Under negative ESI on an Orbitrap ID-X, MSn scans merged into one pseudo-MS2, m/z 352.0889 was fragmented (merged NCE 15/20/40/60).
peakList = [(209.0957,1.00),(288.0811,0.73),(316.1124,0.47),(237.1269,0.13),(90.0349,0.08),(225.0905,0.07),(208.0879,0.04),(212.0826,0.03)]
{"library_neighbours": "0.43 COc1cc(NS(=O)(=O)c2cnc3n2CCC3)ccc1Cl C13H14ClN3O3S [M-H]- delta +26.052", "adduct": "[M+Cl]-", "candidate_formulas": "C16H19N3O2S (-0.9 ppm), C16H16F5N (-2.5 ppm), C24H15N (-3.0 ppm), C17H20NO3P (+4.5 ppm); 24 CHNOPSFCl formulas within 5 ppm", "formula": "C16H19N3O2S", "smiles": "Cc1nc(Nc2ccc(S(C)(=O)=O)cc2)cc(C2CCC2)n1"}
